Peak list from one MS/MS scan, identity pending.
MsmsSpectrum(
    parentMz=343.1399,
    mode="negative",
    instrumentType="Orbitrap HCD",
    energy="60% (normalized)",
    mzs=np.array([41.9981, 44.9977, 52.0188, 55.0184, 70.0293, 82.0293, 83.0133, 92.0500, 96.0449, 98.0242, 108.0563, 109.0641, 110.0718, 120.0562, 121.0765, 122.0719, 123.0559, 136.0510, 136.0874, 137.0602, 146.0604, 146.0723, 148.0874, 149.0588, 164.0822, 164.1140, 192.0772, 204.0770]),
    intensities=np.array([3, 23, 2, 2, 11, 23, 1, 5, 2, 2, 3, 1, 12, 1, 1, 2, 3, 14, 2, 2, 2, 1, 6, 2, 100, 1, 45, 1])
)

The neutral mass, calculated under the [M+HCOO]- assumption, is 343.1399 - 44.9982 = 298.1417 Da.
Accurate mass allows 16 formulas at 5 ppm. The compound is C16H18N4O2 (-4.3 ppm, 10 rings plus double bonds).
What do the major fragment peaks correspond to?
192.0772 C9H10N3O2-, loss of C8H9NO2
164.0822 C8H10N3O-, loss of C9H9NO3
148.0874 C8H10N3-, loss of C9H9NO4
136.0510 C6H6N3O-, loss of C11H13NO3
110.0718 C5H8N3-, loss of C12H11NO4
82.0293 C4H4NO-, loss of C13H15N3O3
70.0293 C3H4NO-, loss of C14H15N3O3
Substructure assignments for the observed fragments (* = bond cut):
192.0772 *C(=O)CC(*)C(=O)Nc1c(C)n[nH]c1C
136.0510 *C(=O)Nc1c(C)n[nH]c1C
110.0718 *Nc1c(C)n[nH]c1C
82.0293 *C1CC(=O)N(*)C1
Spectrum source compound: Cc1n[nH]c(C)c1NC(=O)C1CC(=O)N(c2ccccc2)C1, C16H18N4O2.
